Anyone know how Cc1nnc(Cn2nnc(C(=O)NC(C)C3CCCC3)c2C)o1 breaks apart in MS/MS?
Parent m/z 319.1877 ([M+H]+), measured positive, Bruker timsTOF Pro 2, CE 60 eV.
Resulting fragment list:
81.0460	15	C4H5N2+
83.0612	2
85.0406	10	C3H5N2O+
97.0407	8	C4H5N2O+
98.0489	5
108.0570	2	C5H6N3+
109.0407	100	C5H5N2O+
Collision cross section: 182.1
